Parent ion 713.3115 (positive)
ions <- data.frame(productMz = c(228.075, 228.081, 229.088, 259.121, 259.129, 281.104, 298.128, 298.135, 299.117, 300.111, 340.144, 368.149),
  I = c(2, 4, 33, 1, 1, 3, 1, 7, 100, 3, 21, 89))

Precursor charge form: [2M+Na]+. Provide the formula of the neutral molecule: C17H20FN5O2. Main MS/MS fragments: 368.149 C17H20FN5NaO2+. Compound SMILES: CC(=O)NCc1cn(C2CCCN(c3ccc(F)cc3C)C2=O)nn1. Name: N-({1-[1-(4-fluoro-2-methylphenyl)-2-oxopiperidin-3-yl]-1H-1,2,3-triazol-4-yl}methyl)acetamide. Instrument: Bruker timsTOF Pro 2. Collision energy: 60 eV. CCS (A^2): 245.5.
